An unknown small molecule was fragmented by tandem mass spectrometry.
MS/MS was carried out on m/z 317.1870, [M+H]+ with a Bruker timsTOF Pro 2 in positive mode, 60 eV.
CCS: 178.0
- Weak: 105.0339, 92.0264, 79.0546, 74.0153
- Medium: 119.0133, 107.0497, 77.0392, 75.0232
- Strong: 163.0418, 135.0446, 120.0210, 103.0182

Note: [M+H]+ assumed; M = 317.1870 - 1.0073 = 316.1797 Da.
10 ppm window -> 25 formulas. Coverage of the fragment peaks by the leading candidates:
C18H24N2O3 +3.3 ppm, 77%
C16H21FN6 -4.6 ppm, 35%
C12H25N6O2P +6.5 ppm, 51%
C11H21FN8O2 +8.1 ppm, 51%
C23H24O -9.5 ppm, 34%
Given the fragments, C18H24N2O3 is the most plausible formula (+3.3 ppm; RDBE 8).
Assigned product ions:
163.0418 C12H5N+, loss of C6H20NO3
135.0446 C8H7O2+, loss of C10H18N2O
120.0210 C7H4O2+, loss of C11H21N2O
119.0133 C7H3O2+, loss of C11H22N2O
103.0182 C7H3O+, loss of C11H22N2O2
Here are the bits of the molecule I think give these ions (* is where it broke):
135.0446 *c1ccc(C(=O)OC)cc1
120.0210 *OC(=O)c1ccc(*)cc1
119.0133 *OC(=O)c1ccc(*)cc1
Our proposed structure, COC(=O)c1ccc(C(=O)N2CCC(N3CCCC3)CC2)cc1, matches the formula C18H24N2O3.
